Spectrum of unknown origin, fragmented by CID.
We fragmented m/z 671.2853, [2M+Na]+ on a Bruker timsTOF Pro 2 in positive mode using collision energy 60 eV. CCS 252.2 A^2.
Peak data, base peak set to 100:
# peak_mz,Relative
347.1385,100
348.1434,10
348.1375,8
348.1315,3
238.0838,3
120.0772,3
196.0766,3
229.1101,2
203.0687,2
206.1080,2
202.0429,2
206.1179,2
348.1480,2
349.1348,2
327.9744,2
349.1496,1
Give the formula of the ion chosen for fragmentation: C38H40N4NaO6+. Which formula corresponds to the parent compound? C19H20N2O3. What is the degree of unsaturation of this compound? 11. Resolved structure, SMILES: CC1CCCCN1C(=O)c1occc1COc1cccc(C#N)c1.
